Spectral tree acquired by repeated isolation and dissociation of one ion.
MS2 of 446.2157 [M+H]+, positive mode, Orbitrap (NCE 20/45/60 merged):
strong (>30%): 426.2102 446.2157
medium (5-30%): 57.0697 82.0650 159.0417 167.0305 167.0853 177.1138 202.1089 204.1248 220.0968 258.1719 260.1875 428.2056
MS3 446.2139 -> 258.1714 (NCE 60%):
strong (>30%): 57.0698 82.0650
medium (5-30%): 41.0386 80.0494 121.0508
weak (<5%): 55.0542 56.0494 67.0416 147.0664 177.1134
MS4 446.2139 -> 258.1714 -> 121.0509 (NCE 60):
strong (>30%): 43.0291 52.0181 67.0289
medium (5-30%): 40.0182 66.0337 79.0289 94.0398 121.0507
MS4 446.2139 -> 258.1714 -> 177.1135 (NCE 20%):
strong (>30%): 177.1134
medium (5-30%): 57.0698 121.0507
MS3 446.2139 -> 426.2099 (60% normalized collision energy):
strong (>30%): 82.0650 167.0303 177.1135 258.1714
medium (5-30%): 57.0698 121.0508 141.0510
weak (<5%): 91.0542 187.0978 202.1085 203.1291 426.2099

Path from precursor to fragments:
C23H27F3N5O+ -(C9H7F3O)-> C14H20N5+ -(C9H15N)-> C5H5N4+
C23H27F3N5O+ -(C9H7F3O)-> C14H20N5+ -(C5H7N)-> C9H13N4+
C23H27F3N5O+ -(FH)-> C23H26F2N5O+
Question: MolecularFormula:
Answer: C23H26F3N5O
Question: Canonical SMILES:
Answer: CC(C)(C)c1ccc2nnc(C3CCN(C(=O)Cc4cccc(C(F)(F)F)c4)CC3)n2n1
